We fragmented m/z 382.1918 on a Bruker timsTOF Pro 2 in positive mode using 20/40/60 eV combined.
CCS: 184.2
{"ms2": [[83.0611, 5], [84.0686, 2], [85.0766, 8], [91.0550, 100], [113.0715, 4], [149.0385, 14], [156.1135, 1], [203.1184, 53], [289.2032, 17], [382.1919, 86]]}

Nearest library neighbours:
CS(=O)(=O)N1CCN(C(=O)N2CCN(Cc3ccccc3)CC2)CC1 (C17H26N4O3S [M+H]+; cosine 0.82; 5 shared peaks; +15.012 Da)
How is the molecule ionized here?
[M+H]+
How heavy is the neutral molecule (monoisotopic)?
381.1835
Candidate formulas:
C15H32N3O4PS (-1.5 ppm), C17H27N5O3S (+2.8 ppm), C15H29FN3O5P (+4.3 ppm), C14H25F2N5O5 (+5.6 ppm), C17H30ClF2N3S (+7.4 ppm); 61 CHNOPSFCl formulas within 10 ppm
Give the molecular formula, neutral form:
C17H27N5O3S
Major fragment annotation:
289.2032 C16H25N4O+, 203.1184 C12H15N2O+, 91.0550 C7H7+, 85.0766 C4H9N2+, 83.0611 C4H7N2+
SMILES:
CNS(=O)(=O)N1CCN(C(=O)N2CCN(Cc3ccccc3)CC2)CC1
